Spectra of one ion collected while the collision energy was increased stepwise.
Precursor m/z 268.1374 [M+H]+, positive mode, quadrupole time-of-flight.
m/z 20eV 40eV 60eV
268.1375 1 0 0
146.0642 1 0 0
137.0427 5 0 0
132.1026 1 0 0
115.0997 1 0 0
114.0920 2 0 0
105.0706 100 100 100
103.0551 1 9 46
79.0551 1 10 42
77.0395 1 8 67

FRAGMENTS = 105.0706 C8H9+; 103.0551 C8H7+; 79.0551 C6H7+; 77.0395 C6H5+
FORMULA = C14H21NO2S
SMILES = CCCNC(=O)C(C)S(=O)Cc1cccc(C)c1
NAME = 2-[(3-methylphenyl)methanesulfinyl]-N-propylpropanamide
